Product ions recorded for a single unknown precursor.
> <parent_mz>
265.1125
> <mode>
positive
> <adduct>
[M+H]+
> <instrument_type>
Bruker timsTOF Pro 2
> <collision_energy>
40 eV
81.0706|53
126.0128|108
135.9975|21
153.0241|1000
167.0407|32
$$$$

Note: [M+H]+ assumed; M = 265.1125 - 1.0073 = 264.1052 Da.
formula_candidates=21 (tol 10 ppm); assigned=C12H16N4OS; error=+2.8 ppm; rdbe=7
Candidate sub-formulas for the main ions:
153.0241 C5H5N4S+, loss of C7H12O
81.0706 C6H9+, loss of C6H8N4OS
Fragmentation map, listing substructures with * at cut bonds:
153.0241 *Sc1nc2ncncc2[nH]1
81.0706 *C1CCCC(*)C1
The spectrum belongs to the C12H16N4OS compound COC1CCCC(Sc2nc3ncncc3[nH]2)C1.
